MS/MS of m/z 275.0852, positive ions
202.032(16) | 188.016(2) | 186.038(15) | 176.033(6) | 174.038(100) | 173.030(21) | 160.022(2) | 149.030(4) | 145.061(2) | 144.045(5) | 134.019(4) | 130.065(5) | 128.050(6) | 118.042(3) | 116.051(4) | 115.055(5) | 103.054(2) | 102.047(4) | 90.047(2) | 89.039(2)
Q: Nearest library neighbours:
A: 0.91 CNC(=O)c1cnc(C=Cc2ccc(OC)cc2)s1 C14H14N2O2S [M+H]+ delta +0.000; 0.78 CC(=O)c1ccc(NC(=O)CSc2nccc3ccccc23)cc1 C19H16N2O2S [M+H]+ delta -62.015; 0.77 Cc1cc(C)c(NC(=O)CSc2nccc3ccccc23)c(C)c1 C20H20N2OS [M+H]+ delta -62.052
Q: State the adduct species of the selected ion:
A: [M+H]+
Q: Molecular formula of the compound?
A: C14H14N2O2S
Q: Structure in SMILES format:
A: CNC(=O)c1cnc(C=Cc2cccc(OC)c2)s1
Q: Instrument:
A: Bruker timsTOF Pro 2
Q: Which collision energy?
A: 60 eV
Q: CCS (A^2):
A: 167.9
